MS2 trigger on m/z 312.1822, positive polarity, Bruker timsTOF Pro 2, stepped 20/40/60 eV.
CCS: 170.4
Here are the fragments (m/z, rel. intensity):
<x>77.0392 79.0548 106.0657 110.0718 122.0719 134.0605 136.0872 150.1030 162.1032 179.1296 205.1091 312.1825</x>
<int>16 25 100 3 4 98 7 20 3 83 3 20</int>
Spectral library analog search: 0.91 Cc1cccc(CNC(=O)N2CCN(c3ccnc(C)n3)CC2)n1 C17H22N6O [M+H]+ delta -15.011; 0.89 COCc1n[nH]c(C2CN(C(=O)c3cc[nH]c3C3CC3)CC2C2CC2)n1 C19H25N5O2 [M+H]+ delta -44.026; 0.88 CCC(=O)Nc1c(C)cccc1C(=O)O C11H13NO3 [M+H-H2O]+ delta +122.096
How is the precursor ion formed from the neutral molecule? [M+H]+
Enter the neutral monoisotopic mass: 311.1746
Neutral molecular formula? C17H21N5O
What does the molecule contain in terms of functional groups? amide, piperidine, pyrimidine
Elucidated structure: c1(N)nccc(C2CCCN(C(=O)c3cc[nH]c3C3CC3)C2)n1
Identity: 4-[1-(2-cyclopropyl-1H-pyrrole-3-carbonyl)piperidin-3-yl]pyrimidin-2-amine
